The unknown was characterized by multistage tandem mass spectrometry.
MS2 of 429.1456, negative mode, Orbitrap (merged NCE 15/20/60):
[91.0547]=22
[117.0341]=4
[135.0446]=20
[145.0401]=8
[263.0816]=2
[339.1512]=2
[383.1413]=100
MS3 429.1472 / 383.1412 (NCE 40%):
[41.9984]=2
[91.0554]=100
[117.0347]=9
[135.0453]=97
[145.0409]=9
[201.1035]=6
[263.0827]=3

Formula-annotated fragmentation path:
C22H22FN2O6-, minus CH2O2 gives C21H20FN2O4-
adduct: [M+HCOO]-
formula: C21H21FN2O4
smiles: O=C(Cc1cccc(C(=O)O)c1)NC1CCN(C(=O)c2ccccc2F)CC1
